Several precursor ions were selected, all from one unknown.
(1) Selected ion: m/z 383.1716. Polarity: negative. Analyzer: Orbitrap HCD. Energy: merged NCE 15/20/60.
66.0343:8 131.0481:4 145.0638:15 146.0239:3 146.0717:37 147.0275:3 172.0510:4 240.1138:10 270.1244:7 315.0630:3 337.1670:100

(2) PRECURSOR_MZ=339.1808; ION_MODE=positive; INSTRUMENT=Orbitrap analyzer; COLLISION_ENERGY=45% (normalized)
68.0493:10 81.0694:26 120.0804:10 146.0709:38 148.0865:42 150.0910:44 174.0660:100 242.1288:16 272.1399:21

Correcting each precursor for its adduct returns 338.1734 from 383.1716 as [M+HCOO]-, 338.1735 from 339.1808 as [M+H]+.
formula: C19H22N4O2
fragments: from the [M+HCOO]- precursor, 270.1244 C15H16N3O2-, 240.1138 C14H14N3O-, 146.0717 C8H8N3-, 145.0638 C8H7N3-, 66.0343 C4H4N-
smiles: C1COCCC1(CC(=O)Nc1ccc2nc(C)[nH]c2c1)n1cccc1
name: N-(2-methyl-1H-benzimidazol-6-yl)-2-[4-(1H-pyrrol-1-yl)tetrahydro-2H-pyran-4-yl]acetamide
